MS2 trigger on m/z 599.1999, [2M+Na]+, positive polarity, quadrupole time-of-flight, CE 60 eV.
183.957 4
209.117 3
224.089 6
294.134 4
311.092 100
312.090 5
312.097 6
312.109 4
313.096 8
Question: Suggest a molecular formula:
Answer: C14H16N4OS
